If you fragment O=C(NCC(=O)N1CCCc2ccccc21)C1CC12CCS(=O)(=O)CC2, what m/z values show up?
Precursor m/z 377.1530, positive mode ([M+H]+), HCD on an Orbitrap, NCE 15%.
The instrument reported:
134.096 | 999 "C9H12N+"
216.069 | 75 "C9H14NO3S+"
244.064 | 153 "C10H14NO4S+"
377.153 | 42 "C19H25N2O4S+"
